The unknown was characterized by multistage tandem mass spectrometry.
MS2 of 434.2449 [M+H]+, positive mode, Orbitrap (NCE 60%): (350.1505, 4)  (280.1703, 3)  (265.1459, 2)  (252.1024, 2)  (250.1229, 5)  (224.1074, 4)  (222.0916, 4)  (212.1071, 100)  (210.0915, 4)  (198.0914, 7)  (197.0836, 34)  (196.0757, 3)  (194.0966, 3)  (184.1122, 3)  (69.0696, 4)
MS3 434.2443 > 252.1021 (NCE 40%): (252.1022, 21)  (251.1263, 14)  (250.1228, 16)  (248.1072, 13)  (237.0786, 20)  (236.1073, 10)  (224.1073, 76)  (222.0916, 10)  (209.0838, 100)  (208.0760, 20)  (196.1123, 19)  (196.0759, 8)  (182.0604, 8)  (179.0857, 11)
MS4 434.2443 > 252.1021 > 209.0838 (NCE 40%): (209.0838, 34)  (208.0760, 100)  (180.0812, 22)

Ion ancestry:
C26H32N3O3+ -(C10H18N2O)-> C16H14NO2+ -(C2H3O)-> C14H11NO+
formula: C26H31N3O3
name: Asperversiamide F
smiles: C=CC(C)(C)c1[nH]c2cc3c(cc2c1CC1NC(=O)C2CCCN2C1=O)C=CC(C)(C)O3
main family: Trichocomaceae
